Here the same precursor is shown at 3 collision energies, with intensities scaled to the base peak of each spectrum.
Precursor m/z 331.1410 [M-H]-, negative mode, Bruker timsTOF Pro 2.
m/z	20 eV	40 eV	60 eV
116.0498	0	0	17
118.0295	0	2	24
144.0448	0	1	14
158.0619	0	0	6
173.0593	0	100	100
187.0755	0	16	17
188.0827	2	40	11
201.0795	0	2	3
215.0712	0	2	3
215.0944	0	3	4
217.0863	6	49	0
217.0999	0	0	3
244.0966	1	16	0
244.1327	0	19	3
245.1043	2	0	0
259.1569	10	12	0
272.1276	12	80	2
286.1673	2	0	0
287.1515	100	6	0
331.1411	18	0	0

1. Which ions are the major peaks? 287.1515 C15H19N4O2-, 259.1569 C14H19N4O-, 188.0827 C10H10N3O-
2. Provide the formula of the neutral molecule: C16H20N4O4
3. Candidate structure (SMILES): CCC(C(=O)O)N(C)C(=O)c1cc(C2CC2)nc2c1c(=O)[nH]n2C
4. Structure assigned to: 2-(1-{6-cyclopropyl-1-methyl-3-oxo-1H,2H,3H-pyrazolo[3,4-b]pyridin-4-yl}-N-methylformamido)butanoic acid
